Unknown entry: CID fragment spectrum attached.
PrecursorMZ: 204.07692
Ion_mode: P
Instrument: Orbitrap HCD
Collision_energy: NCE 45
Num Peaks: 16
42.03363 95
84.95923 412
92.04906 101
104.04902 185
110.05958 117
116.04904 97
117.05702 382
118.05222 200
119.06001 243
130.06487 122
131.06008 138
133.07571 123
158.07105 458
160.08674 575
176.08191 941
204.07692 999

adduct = [M+H]+
neutral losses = CO (carbon monoxide) to 176.08191; CO2 (carbon dioxide) to 160.08674; CH2O2 (formic acid (or H2O + CO)) to 158.07105
formula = C10H9N3O2
smiles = Cn1cc(-c2cncc(C(=O)O)c2)cn1
